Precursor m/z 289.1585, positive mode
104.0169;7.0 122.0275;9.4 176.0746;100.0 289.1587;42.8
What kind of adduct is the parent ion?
[M+H]+
Formula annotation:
C13H24N2O3S
Any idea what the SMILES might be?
CC1CCS(=O)(=O)CCN1CC(=O)NCC1CCC1
Which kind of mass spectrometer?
Bruker timsTOF Pro 2
Collision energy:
20/40/60 eV combined
Collision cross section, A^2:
170.8
